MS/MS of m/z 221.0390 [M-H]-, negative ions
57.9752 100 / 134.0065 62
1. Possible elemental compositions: C10H10N2O2S (-0.1 ppm), C8H4F2N6 (-1.2 ppm), C9H12ClFO3 (+1.7 ppm), C5H11ClN6S (+3.8 ppm), C7H8F2N2O4 (+4.8 ppm); 8 CHNOPSFCl formulas within 5 ppm
2. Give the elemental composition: C10H10N2O2S
3. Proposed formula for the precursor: C10H9N2O2S-
4. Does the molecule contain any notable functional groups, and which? carboxylic acid; benzene ring; thiazole
5. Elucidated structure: c1ccc2sc(N(C)CC(=O)O)nc2c1
6. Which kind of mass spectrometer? Orbitrap ID-X
7. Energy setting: NCE 60%
